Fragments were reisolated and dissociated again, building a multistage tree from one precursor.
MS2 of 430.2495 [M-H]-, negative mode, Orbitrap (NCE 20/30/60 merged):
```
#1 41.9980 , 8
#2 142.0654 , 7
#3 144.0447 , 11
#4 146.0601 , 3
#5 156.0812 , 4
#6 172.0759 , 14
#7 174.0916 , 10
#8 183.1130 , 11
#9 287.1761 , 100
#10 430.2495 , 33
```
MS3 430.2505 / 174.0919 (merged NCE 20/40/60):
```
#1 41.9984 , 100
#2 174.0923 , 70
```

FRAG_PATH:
C27H32N3O2-, minus C16H20N2O gives C11H12NO-
formula	C27H33N3O2
smiles	CC(C)CCNC(=O)C1(C)CCc2ccccc2C(=O)N1CCc1c[nH]c2ccccc12
